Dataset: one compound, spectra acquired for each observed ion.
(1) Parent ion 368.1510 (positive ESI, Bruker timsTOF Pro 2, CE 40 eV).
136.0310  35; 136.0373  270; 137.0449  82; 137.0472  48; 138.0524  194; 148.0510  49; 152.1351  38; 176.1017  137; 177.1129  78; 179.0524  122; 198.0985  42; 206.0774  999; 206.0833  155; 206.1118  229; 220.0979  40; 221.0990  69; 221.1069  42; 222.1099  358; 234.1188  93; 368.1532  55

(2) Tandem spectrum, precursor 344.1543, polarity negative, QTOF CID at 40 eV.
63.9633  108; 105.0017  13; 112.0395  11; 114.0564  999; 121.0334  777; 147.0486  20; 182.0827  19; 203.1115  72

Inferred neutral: 345.1618 from 368.1510 as [M+Na]+; 345.1616 from 344.1543 as [M-H]-
formula	C16H27NO5S
fragments	from the [M+Na]+ precursor, 222.1099 C10H17NNaO3+, 206.0774 C9H13NNaO3+, 138.0524 C5H9NNaO2+, 137.0472 C7H7NO2+, 136.0373 C5H7NNaO2+
smiles	CC(C)C(C(=O)N1CCC(C(=O)O)C1)S(=O)(=O)C1CCCCC1
